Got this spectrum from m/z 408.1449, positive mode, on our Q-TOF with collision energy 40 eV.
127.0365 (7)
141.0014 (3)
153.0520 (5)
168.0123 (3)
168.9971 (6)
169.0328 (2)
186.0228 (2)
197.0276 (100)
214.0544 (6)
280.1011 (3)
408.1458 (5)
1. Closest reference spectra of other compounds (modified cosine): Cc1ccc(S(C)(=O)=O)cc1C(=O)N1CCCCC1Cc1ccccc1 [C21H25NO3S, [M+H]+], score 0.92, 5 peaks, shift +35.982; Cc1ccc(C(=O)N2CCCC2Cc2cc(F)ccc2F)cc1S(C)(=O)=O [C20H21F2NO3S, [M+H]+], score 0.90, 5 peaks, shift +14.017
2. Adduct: [M+H]+
3. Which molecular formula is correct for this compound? C21H23F2NO3S
4. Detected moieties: amide; sulfone; benzene ring; piperidine; aryl fluoride
5. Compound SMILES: CCS(=O)(=O)c1cccc(C(=O)N2CCCCC2Cc2cc(F)ccc2F)c1
